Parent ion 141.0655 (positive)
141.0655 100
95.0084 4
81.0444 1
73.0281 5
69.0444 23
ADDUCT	[M+H]+
FORMULA	C6H8N2O2
CLASS	Organoheterocyclic compounds / Azoles
SMILES	O=C(O)CCn1ccnc1
NAME	3-(1H-imidazol-1-yl)propanoic acid
INSTRUMENT	Orbitrap ID-X
COLLISION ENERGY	NCE 20%
